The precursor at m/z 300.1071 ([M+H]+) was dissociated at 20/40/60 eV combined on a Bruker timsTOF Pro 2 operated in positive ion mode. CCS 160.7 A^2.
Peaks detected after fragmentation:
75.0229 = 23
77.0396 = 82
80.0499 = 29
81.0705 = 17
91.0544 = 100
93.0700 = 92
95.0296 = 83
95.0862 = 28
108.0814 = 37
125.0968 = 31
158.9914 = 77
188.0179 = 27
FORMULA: C14H18FNO3S
SMILES: COC1CC(NS(=O)(=O)c2ccccc2F)C12CCC2
